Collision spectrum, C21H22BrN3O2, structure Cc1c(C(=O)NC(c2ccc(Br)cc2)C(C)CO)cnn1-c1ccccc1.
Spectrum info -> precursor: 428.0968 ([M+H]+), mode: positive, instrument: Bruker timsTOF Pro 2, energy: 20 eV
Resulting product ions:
{"masses": [130.078, 168.965, 185.072, 202.098, 208.997, 227.007, 428.098], "heights": [10, 19, 41, 100, 19, 8, 31]}
